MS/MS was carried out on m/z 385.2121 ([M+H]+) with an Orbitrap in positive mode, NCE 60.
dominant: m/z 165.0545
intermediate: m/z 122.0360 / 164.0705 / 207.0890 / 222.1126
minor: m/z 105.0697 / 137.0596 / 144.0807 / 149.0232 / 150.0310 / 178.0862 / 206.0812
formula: C22H28N2O4
smiles: COc1cccc(C(=O)NCCCN2CCOC(c3ccccc3)C2)c1OC
